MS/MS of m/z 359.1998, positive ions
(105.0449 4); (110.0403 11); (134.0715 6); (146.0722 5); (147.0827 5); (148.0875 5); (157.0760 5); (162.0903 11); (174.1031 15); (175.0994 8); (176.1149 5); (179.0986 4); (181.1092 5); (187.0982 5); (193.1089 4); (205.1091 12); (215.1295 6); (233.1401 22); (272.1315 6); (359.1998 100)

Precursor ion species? [M+H]+. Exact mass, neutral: 358.1917. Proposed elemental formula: C18H23FN6O. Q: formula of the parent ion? C18H24FN6O+. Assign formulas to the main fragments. 272.1315 C14H15FN5+; 233.1401 C12H17N4O+; 215.1295 C12H15N4+; 205.1091 C10H13N4O+; 174.1031 C10H12N3+; 157.0760 C10H9N2+; 134.0715 C7H8N3+; 110.0403 C6H5FN+. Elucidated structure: CNC(=O)c1nc(C)c(C)c(N2CCC(NCc3ncccc3F)C2)n1. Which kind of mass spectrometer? Bruker timsTOF Pro 2. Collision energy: stepped 20/40/60 eV. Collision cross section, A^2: 184.8.
